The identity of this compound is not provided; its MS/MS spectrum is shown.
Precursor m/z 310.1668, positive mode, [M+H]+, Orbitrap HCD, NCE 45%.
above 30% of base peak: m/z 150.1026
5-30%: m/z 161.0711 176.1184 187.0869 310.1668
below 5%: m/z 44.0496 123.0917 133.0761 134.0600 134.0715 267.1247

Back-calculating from [M+H]+, 310.1668 - 1.0073 yields a neutral mass of 309.1595 Da.
Q: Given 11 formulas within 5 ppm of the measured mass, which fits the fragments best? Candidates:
C17H19N5O +1.8 ppm, 100%
C14H20FN5O2 -1.9 ppm, 100%
C15H24N3O2P -3.5 ppm, 100%
Result: C17H19N5O (+1.8 ppm, RDBE 11). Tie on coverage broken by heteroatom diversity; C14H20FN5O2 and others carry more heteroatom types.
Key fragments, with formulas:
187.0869 C11H11N2O+, loss of C6H9N3
176.1184 C10H14N3+, loss of C7H6N2O
161.0711 C9H9N2O+, loss of C8H11N3
150.1026 C8H12N3+, loss of C9H8N2O
Possible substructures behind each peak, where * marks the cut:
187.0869 *CCN(CC*)c1nc2ccccc2o1
176.1184 *CCN(CC*)c1ncnc(C)c1C
Identified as 2-[4-(5,6-Dimethylpyrimidin-4-yl)piperazin-1-yl]-1,3-benzoxazole (C17H19N5O); SMILES: Cc1ncnc(N2CCN(c3nc4ccccc4o3)CC2)c1C
